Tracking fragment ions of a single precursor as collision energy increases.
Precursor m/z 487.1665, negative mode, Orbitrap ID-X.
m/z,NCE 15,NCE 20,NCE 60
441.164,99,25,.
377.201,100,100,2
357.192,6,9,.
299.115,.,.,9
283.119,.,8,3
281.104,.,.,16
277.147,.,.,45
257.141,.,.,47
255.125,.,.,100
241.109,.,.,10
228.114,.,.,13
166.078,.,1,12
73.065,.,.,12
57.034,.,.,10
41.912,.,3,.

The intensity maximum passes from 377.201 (C19H26FN4O3-) at low energy to 255.125 (C14H15N4O-) at high energy.
Question: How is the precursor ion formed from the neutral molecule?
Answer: [M+HCOO]-
Question: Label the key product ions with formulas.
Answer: 441.164 C19H26FN4O5S-, 377.201 C19H26FN4O3-, 277.147 C14H18FN4O-, 257.141 C14H17N4O-, 255.125 C14H15N4O-, 228.114 C13H14N3O-, 166.078 C8H9FN3-, 73.065 C4H9O-
Question: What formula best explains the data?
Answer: C19H27FN4O5S
Question: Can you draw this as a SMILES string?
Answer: CN1c2cc(F)c(NC(=O)C3CCCN(C(=O)OC(C)(C)C)C3)cc2N(C)S1(=O)=O
